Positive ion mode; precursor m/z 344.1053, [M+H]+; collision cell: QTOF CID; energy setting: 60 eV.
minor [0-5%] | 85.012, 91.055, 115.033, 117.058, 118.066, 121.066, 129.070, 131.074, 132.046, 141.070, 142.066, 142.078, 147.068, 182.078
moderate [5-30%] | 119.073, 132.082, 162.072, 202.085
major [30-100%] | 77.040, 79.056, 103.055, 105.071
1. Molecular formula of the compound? C15H16F3N3OS
2. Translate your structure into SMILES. Cc1cccc(N(CC(F)(F)F)C(=O)c2snnc2CC)c1C
3. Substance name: N-(2,3-dimethylphenyl)-4-ethyl-N-(2,2,2-trifluoroethyl)-1,2,3-thiadiazole-5-carboxamide
